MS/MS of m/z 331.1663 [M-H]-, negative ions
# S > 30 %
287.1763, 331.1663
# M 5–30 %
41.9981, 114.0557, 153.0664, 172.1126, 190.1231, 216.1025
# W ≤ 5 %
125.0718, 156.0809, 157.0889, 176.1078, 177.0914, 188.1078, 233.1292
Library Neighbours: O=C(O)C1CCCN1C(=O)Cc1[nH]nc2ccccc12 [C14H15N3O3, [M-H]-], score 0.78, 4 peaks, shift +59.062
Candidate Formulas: C18H24N2O4 (-0.1 ppm), C13H27F3N2O2S (-2.9 ppm), C15H25FN2O5 (-3.5 ppm), C19H20N6 (-4.1 ppm), C21H23F3 (-4.8 ppm); 18 CHNOPSFCl formulas within 5 ppm
Formula: C18H24N2O4
Precursor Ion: C18H23N2O4-
Smiles: CC(C)(C)c1ccc(C(=O)NCC(=O)NC(C(=O)O)C2CC2)cc1
Instrument: Orbitrap ID-X
Collision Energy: stepped or merged NCE 20/30/60
